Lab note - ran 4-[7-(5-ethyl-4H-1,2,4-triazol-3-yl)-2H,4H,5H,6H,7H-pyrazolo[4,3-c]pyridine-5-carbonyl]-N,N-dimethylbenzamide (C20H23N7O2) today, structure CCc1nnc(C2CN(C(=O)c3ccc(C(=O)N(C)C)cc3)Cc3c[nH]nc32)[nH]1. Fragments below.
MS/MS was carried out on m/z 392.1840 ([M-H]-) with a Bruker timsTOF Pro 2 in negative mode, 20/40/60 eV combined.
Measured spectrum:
105.045:97
135.067:27
188.094:999
200.094:206
392.184:635
CCS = 208.2
